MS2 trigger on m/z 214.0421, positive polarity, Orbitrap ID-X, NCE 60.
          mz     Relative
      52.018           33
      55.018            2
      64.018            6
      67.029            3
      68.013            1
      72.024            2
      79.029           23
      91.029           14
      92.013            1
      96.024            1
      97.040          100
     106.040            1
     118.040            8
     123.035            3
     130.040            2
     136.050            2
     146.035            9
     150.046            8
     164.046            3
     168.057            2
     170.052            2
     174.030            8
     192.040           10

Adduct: [M+H]+
Formula: C8H5F2N3O2
Fragments: 174.030 C8H4N3O2+, 146.035 C7H4N3O+, 118.040 C6H4N3+
Smiles: C(F)(F)c1nc2cnccn2c1C(=O)O
